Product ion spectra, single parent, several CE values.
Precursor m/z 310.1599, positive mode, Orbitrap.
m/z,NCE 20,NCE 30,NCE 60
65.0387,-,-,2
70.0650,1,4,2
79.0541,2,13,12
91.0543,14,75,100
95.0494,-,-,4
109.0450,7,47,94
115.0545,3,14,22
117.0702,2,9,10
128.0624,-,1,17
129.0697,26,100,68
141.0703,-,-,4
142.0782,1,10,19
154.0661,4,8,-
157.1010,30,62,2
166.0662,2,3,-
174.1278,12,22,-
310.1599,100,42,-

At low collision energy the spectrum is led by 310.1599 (C20H21FNO+); at high energy, 91.0543 (C7H7+) takes over.
{"adduct": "[M+H]+", "fragments": "174.1278 C12H16N+, 157.1010 C12H13+, 142.0782 C11H10+, 129.0697 C10H9+, 128.0624 C10H8+, 115.0545 C9H7+, 109.0450 C7H6F+, 91.0543 C7H7+", "formula": "C20H20FNO", "smiles": "O=C(Cc1ccc(F)cc1)N1CC2(CC(c3ccccc3)C2)C1"}
